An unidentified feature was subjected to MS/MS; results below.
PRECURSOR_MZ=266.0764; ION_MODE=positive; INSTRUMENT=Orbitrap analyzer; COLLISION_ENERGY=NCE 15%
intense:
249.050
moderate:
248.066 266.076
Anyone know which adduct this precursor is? [M+H]+
Give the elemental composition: C12H12FN3OS
In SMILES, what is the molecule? NCCNC(=O)c1ncsc1-c1cccc(F)c1
Name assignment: N-(2-Aminoethyl)-5-(3-fluorophenyl)-1,3-thiazole-4-carboxamide
